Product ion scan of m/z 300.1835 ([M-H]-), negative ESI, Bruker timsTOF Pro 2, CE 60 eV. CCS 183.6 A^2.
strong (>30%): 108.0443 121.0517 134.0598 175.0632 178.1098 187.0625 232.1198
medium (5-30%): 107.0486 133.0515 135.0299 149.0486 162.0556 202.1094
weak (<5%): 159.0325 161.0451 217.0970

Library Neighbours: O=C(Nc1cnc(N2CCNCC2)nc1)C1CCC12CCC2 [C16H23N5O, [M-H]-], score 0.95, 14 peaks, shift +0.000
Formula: C16H23N5O
Precursor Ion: C16H22N5O-
Fragments: 232.1198 C11H14N5O-; 187.0625 C9H7N4O-; 178.1098 C8H12N5-; 175.0632 C8H7N4O-; 162.0556 C7H6N4O-; 133.0515 C6H5N4-; 121.0517 C5H5N4-; 108.0443 C6H6NO-
Smiles: O=C(Nc1cnc(N2CCNCC2)nc1)C1CC2CCCC21
